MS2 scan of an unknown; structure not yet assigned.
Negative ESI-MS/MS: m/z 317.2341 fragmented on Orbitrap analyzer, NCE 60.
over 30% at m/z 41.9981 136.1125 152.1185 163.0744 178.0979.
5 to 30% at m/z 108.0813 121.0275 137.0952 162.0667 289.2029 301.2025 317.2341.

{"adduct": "[M-H]-", "formula": "C18H30N4O", "smiles": "CC1CCN(C(=O)Nc2cc(C(C)(C)C)nn2C)CC12CCC2"}
